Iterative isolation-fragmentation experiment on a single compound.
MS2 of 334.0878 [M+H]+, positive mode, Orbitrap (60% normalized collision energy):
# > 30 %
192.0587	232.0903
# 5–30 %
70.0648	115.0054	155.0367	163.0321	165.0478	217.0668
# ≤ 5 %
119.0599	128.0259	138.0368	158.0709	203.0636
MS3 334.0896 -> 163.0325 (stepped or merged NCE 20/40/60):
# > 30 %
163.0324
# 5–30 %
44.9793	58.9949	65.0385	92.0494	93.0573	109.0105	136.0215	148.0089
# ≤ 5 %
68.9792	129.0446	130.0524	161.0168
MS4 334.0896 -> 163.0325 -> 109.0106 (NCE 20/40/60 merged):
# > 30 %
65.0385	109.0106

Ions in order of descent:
C15H17ClN5S+ -(C7H10ClN3)-> C8H7N2S+ -(C2H2N2)-> C6H5S+
Determine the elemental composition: C15H16ClN5S. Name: 4-chloro-1-[(1-{5,6-dimethylthieno[2,3-d]pyrimidin-4-yl}azetidin-3-yl)methyl]-1H-pyrazole. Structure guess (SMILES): Cc1sc2ncnc(N3CC(Cn4cc(Cl)cn4)C3)c2c1C.
